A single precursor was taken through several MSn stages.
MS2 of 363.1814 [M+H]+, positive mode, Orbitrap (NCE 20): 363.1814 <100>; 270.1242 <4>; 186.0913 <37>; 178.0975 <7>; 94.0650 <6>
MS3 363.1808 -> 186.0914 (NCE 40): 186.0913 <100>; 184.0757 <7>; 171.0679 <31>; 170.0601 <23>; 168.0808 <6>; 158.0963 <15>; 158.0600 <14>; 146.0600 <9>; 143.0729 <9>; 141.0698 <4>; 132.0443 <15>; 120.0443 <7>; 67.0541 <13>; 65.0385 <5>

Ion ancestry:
C21H23N4O2+ -(C9H11N3O)-> C12H12NO+
1. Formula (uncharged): C21H22N4O2
2. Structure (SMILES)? Cc1cc(C(=O)N2CCCC(c3nc4ccccc4o3)C2)nc(C2CC2)n1
